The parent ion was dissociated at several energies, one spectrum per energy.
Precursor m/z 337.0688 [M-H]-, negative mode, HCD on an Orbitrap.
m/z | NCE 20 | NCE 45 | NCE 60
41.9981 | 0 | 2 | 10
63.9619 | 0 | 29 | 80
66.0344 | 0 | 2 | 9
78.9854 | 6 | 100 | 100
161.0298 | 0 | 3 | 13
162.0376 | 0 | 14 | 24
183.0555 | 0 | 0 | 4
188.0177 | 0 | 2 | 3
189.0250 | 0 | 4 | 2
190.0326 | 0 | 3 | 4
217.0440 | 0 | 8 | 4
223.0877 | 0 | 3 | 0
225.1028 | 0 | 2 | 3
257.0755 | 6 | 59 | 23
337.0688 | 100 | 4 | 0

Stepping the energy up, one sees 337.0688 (C15H17N2O3S2-) lose its lead to 78.9854 (CH3O2S-).
{"formula": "C15H18N2O3S2", "smiles": "Cc1ccc(-c2c[nH]cc2C(=O)N2CCC(S(C)(=O)=O)C2)s1"}
